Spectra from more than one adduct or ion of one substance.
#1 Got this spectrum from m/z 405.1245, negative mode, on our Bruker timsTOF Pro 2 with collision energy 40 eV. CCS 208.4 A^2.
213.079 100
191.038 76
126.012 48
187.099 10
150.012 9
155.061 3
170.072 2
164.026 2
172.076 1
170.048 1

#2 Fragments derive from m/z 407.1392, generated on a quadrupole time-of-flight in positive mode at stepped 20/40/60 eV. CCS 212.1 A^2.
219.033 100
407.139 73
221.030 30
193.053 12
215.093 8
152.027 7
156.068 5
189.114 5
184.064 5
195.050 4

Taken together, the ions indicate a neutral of 406.1318 from 405.1245 as [M-H]-; 406.1319 from 407.1392 as [M+H]+.
Suggest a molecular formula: C21H19ClN6O. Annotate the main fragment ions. from the [M-H]- precursor, 213.079 C11H9N4O-, 191.038 C10H8ClN2-, 187.099 C10H11N4-. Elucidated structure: Cc1nc(-c2ccc(C)c(NC(=O)c3cnn(-c4cccc(Cl)c4)c3C)c2)n[nH]1. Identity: 1-(3-chlorophenyl)-5-methyl-N-[2-methyl-5-(5-methyl-1H-1,2,4-triazol-3-yl)phenyl]-1H-pyrazole-4-carboxamide.
